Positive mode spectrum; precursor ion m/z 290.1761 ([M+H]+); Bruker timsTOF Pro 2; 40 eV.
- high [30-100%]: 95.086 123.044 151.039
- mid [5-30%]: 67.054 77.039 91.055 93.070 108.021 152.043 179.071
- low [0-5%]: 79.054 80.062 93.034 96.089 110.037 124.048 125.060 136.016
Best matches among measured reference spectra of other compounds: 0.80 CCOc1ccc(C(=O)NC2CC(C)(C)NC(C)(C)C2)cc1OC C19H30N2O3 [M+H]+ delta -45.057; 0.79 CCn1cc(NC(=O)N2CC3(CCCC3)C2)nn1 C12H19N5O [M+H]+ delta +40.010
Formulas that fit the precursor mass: C10H23N7OS (+1.2 ppm), C17H23NO3 (+3.6 ppm), C12H24ClN5O (+6.5 ppm), C11H24N5O2P (+7.1 ppm), C10H20FN7O2 (+8.9 ppm); 12 CHNOPSFCl formulas within 10 ppm
So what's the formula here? C17H23NO3
Which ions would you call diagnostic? 77.039 = phenyl
Translate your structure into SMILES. CCOc1ccc(C(=O)NC(C2CC2)C2CC2)cc1OC
